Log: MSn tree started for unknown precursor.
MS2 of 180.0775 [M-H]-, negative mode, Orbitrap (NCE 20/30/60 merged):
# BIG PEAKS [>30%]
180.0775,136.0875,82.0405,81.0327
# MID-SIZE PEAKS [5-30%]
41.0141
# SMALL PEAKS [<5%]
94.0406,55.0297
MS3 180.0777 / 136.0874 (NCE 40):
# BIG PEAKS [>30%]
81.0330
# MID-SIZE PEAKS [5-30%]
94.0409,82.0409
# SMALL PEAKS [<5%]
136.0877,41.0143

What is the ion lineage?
C8H10N3O2-, minus CO2 gives C7H10N3-
- Chemical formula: C8H11N3O2
- Annotation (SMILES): O=C(O)C1CCc2nncn2CC1
